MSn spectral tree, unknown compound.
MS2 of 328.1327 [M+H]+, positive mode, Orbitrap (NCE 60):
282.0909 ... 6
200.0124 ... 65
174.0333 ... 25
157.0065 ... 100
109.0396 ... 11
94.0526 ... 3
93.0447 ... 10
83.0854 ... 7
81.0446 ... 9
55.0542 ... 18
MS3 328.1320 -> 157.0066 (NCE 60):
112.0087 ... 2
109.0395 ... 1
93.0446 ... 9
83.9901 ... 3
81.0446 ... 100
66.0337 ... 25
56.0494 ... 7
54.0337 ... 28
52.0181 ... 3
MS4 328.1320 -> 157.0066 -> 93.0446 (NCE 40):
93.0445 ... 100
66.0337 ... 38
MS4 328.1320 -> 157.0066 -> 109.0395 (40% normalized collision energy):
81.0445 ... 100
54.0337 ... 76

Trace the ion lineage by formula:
C14H22N3O4S+ -(C9H17NO2)-> C5H5N2O2S+ -(O2S)-> C5H5N2+
C14H22N3O4S+ -(C9H17NO2)-> C5H5N2O2S+ -(OS)-> C5H5N2O+
Formula: C14H21N3O4S
Smiles: O=S(=O)(NC(=O)OCC)c1cnccc1NC1CCCCC1
